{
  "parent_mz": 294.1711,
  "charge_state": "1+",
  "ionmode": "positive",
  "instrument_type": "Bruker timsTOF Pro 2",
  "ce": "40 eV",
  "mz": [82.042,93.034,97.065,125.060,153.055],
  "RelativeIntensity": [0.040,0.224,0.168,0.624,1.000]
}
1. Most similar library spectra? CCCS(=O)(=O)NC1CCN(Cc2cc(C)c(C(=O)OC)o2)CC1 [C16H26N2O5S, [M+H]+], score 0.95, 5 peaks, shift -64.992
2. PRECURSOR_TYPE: [M+H]+
3. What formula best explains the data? C16H23NO4
4. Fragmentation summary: 153.055 C8H9O3+; 125.060 C7H9O2+; 93.034 C6H5O+
5. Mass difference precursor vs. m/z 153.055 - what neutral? C8H15NO
6. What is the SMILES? COC(=O)c1oc(CN(CC2CCOC2)C2CC2)cc1C
